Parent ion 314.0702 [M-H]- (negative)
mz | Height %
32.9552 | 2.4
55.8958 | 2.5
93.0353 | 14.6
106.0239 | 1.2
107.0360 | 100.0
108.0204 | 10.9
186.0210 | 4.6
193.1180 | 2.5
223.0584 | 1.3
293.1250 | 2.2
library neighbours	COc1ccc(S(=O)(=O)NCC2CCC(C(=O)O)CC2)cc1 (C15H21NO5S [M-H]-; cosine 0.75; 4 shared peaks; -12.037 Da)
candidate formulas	C13H17NO6S (-0.6 ppm), C9H13F4N5OS (-0.7 ppm), C14H19ClNO3P (-5.2 ppm); 53 CHNOPSFCl formulas within 10 ppm
formula	C13H17NO6S
smiles	COc1ccccc1S(=O)(=O)N1CCOC(CC(=O)O)C1
instrument	Bruker timsTOF Pro 2
collision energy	60 eV
ccs	187.4
